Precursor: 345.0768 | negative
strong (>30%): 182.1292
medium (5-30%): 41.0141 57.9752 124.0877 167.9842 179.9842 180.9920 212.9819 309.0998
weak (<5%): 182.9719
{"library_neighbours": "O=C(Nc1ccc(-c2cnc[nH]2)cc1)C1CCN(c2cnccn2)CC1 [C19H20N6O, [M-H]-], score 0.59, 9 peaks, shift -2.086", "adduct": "[M+Cl]-", "neutral_mass": "310.1075", "formula": "C11H17F3N4OS", "groups": "tertiary amine, morpholine, trifluoromethyl", "smiles": "CC1(C)CN(CCNc2nc(C(F)(F)F)ns2)CCO1", "instrument": "Orbitrap ID-X", "collision_energy": "NCE 60%"}
